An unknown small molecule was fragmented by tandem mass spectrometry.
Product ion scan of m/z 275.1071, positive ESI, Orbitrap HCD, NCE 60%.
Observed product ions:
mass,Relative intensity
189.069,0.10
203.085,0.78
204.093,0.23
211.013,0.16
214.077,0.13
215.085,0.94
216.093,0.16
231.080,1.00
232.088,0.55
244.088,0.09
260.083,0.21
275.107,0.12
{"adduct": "[M+H]+", "formula": "C19H14O2", "smiles": "C=C=CC(=O)c1ccccc1C#Cc1ccc(OC)cc1"}
